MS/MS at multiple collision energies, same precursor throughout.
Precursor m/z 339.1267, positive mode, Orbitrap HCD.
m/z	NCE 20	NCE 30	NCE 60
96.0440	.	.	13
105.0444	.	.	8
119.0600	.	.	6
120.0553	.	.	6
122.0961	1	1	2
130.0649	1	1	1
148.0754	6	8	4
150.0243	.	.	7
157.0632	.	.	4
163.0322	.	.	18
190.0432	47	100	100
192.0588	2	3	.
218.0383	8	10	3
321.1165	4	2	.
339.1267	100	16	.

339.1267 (C18H19N4OS+) dominates at low energy and 190.0432 (C9H8N3S+) at high energy.
ADDUCT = [M+H]+
FRAGMENTS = 218.0383 C10H8N3OS+; 190.0432 C9H8N3S+
FORMULA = C18H18N4OS
SMILES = CCc1ccccc1NC(=O)Cc1csc(Nc2ccccn2)n1
